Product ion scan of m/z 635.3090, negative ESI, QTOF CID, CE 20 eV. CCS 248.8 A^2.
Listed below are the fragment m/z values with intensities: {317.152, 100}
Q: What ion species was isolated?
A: [2M-H]-
Q: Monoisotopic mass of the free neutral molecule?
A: 318.1580
Q: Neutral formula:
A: C17H22N2O4
Q: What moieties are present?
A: carboxylic acid, amide, benzene ring
Q: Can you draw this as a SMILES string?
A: CC(=O)Nc1ccc(NC(=O)CC2(C(=O)O)CCCCC2)cc1
Q: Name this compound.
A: 1-{[(4-acetamidophenyl)carbamoyl]methyl}cyclohexane-1-carboxylic acid
